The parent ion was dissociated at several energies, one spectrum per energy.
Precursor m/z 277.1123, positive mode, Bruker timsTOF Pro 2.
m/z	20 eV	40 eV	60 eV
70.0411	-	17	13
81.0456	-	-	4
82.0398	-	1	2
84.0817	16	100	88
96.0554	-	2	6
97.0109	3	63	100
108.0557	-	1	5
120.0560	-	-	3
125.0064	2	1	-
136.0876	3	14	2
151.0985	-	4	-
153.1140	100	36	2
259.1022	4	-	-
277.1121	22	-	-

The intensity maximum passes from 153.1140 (C7H13N4+) at low energy to 97.0109 (C5H5S+) at high energy.
{"adduct": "[M+H]+", "fragments": "153.1140 C7H13N4+; 136.0876 C7H10N3+; 97.0109 C5H5S+; 84.0817 C5H10N+; 70.0411 C2H4N3+", "formula": "C13H16N4OS", "smiles": "O=C(Cc1cccs1)N1CCCCC1c1nc[nH]n1", "name": "2-(thiophen-2-yl)-1-[2-(1H-1,2,4-triazol-3-yl)piperidin-1-yl]ethan-1-one"}
